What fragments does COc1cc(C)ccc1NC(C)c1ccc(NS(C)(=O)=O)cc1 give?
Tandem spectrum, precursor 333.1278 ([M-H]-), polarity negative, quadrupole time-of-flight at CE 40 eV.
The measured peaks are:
63.9631 45
76.9704 73
78.9864 269
117.0582 241
118.0665 256
121.0533 622
181.0187 34
182.0266 82
196.0440 999
CCS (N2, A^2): 190.5
